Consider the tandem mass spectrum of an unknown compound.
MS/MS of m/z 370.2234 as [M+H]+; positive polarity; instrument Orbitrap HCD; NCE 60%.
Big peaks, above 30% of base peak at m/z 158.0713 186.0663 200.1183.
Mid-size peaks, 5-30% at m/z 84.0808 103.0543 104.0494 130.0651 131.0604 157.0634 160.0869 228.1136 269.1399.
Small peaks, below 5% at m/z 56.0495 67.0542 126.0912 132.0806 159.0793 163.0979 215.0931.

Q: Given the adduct [M+H]+, what is the neutral mass? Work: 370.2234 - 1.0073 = 369.2161 Da.
Considering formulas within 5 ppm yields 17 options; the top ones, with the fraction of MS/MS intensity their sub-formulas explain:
C20H27N5O2 -1.0 ppm, 100%
C11H29FN9O2P -1.3 ppm, 87%
C15H28ClN9 +1.4 ppm, 54%
Scoring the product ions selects C20H27N5O2 (mass error -1.0 ppm, RDBE 10).
Formulas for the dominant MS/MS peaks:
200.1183 C12H14N3+, loss of C8H14N2O2
186.0663 C10H8N3O+, loss of C10H20N2O
160.0869 C9H10N3+, loss of C11H18N2O2
158.0713 C9H8N3+, loss of C11H20N2O2
84.0808 C5H10N+, loss of C15H18N4O2; tetrahydropyridinium (piperidine type)
The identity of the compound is CC(=O)NC1CCCN(C(=O)c2cc(C3CC3)nc3c2cnn3C(C)C)C1, formula C20H27N5O2.
